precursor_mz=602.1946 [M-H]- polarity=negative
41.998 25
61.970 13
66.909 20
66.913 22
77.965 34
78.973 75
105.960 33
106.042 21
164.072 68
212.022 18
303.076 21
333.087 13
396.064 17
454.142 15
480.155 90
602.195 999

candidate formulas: C20H36ClF5N5O6P (+1.1 ppm), C26H40ClFN5O2PS2 (-2.5 ppm), C27H39ClFN3O5S2 (+2.5 ppm), C32H33N3O7S (-3.4 ppm), C25H35FN3O11P (+4.2 ppm); 333 CHNOPSFCl formulas within 5 ppm
formula: C32H33N3O7S
precursor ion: C32H32N3O7S-
diagnostic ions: 41.998 = cyanate
groups: amide; lactam; methoxy; sulfonamide; benzene ring; pyridine
smiles: CCOc1c2c(c(OCC)c3ncccc13)CN(c1ccc(CS(=O)(=O)NC(=O)Cc3ccccc3OC)cc1C)C2=O
instrument: Orbitrap ID-X
collision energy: stepped or merged NCE 20/45/60
